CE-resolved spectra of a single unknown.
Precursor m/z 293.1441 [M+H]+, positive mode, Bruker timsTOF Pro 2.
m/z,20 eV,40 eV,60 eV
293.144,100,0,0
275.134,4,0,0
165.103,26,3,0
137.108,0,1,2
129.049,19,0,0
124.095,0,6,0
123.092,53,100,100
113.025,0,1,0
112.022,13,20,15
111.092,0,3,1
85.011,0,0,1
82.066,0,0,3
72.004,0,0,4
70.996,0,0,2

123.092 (C7H11N2+) becomes the base peak at high energy, while 293.144 (C14H21N4OS+) holds that role at low energy.
Major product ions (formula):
165.103 C9H13N2O+, 129.049 C5H9N2S+, 123.092 C7H11N2+, 112.022 C5H6NS+
Elemental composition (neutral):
C14H20N4OS
Translate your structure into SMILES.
Cc1csc(CNC(=O)CCc2c(C)nn(C)c2C)n1
